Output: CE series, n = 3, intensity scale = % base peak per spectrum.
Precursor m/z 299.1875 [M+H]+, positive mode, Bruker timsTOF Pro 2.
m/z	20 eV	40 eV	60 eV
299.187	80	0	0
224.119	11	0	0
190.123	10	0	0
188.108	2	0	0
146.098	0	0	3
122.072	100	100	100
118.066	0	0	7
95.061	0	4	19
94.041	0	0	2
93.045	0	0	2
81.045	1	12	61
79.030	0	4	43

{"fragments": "224.119 C14H14N3+, 122.072 C6H8N3+, 81.045 C4H5N2+, 79.030 C4H3N2+", "formula": "C17H22N4O", "name": "N-methyl-N-{[(2S,3S)-4-methyl-3-phenylmorpholin-2-yl]methyl}pyrazin-2-amine", "smiles": "C1COC(CN(C)c2cnccn2)C(c2ccccc2)N1C"}
